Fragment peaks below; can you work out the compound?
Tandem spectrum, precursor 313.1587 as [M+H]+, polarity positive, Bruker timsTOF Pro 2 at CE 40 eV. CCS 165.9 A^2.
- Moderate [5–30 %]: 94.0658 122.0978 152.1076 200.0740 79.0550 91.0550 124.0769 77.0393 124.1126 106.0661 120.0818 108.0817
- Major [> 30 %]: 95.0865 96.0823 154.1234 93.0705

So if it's [M+H]+, the molecule itself is 313.1587 - 1.0073 = 312.1514 Da.
Mass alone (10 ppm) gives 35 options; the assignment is C15H24N2O3S, error +2.1 ppm, RDBE 5.
Explaining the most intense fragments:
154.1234 C9H16NO+, loss of C6H9NO2S
96.0823 C6H10N+, loss of C9H15NO3S
95.0865 C7H11+, loss of C8H14N2O3S
94.0658 C6H8N+, loss of C9H17NO3S
93.0705 C7H9+, loss of C8H16N2O3S
Annotation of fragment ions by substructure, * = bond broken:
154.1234 *N1CC2(CCC2)C2COCC21
96.0823 *CC(C)(C)CC#N
94.0658 *CC(C)(C)CC#N
Hence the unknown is CC(C)(CC#N)CS(=O)(=O)N1CC2(CCC2)C2COCC21, corresponding to C15H24N2O3S.
